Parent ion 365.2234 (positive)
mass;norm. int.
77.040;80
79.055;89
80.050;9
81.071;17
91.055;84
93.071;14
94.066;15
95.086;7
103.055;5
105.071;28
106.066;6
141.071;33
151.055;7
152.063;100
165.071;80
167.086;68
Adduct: [M+H]+
Neutral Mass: 364.2151
Formula: C23H28N2O2
Fragments: 152.063 C12H8+; 91.055 C7H7+; 79.055 C6H7+
Diagnostic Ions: 91.055 = benzyl/tropylium, 77.040 = phenyl
Smiles: c1(C2CC2NC(=O)N2CC(COC)(C3CCC3)C2)ccc2ccccc2c1
Name: 3-cyclobutyl-3-(methoxymethyl)-N-[(1R,2S)-2-(naphthalen-2-yl)cyclopropyl]azetidine-1-carboxamide
Instrument: Bruker timsTOF Pro 2
Collision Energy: 60 eV
Ccs: 199.6
